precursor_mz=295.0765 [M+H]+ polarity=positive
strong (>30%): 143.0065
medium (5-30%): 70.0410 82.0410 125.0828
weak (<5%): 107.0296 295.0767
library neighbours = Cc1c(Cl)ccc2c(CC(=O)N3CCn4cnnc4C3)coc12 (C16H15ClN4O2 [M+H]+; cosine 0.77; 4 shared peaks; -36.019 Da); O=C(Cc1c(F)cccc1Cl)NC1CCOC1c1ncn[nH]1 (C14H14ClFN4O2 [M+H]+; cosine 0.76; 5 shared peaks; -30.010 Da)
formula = C13H12ClFN4O
fragments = 143.0065 C7H5ClF+, 70.0410 C2H4N3+
smiles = O=C(Cc1c(F)cccc1Cl)N1CCn2cnnc2C1
instrument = Bruker timsTOF Pro 2
collision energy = 40 eV
ccs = 163.4
